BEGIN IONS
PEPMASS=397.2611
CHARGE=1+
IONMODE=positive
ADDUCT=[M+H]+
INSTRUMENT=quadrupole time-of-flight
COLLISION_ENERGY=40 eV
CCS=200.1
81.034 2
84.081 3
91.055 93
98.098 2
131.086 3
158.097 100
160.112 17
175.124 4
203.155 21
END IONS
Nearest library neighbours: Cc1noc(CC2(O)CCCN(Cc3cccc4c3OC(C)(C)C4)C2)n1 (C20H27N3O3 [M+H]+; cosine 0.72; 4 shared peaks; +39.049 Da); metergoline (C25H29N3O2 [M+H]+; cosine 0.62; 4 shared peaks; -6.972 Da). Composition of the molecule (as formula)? C23H32N4O2. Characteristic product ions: 91.055 = benzyl/tropylium. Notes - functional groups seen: amide, tertiary amine, benzene ring, piperazine, pyrrolidine, furan. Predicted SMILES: CN(CC(=O)N1CCN(Cc2ccco2)CC1)C1CCN(Cc2ccccc2)C1.
